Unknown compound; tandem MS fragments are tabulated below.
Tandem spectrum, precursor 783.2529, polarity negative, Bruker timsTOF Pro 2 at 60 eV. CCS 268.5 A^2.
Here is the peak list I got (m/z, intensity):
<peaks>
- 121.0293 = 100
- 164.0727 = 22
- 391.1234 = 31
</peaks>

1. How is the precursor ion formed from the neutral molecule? [2M-H]-
2. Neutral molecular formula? C20H22ClFN2O3
3. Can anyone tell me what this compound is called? N-[2-(3-chloro-2-fluorophenyl)-2-methylpropyl]-8-hydroxy-2,3,4,5-tetrahydro-1,4-benzoxazepine-4-carboxamide
4. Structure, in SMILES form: c1cc2c(cc1O)OCCN(C(=O)NCC(C)(C)c1cccc(Cl)c1F)C2
